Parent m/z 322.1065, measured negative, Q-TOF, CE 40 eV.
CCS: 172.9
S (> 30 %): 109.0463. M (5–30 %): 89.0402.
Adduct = [M-H]-
Formula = C17H16F3NO2
Groups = amide, benzene ring, aryl fluoride
Name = N-{1-[3-(difluoromethoxy)phenyl]ethyl}-2-(3-fluorophenyl)acetamide
Smiles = CC(NC(=O)Cc1cccc(F)c1)c1cccc(OC(F)F)c1
